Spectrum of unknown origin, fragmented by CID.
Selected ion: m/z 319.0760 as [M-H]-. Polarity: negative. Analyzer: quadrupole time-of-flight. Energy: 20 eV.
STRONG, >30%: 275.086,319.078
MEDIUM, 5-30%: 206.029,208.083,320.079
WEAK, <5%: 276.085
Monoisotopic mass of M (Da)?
320.0831
Annotated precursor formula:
C15H15N2O4S-
What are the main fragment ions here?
275.086 C14H15N2O2S-; 206.029 C10H8NO2S-
Label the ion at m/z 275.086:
C14H15N2O2S-
Losses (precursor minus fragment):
CO2 (carbon dioxide) to 275.086
Molecular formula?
C15H16N2O4S
Number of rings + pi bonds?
9
Functional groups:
carboxylic acid; sulfonamide; benzene ring; pyridine; pyrrolidine
Inferred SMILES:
Cc1cnc2c(S(=O)(=O)N3CCC(C(=O)O)C3)cccc2c1
